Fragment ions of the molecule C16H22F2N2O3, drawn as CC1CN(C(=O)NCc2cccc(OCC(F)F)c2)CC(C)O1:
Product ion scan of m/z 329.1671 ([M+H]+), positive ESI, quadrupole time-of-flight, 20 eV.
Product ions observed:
(329.1678,407) / (171.0625,65) / (142.0871,49) / (116.1079,1000) / (98.0975,182)
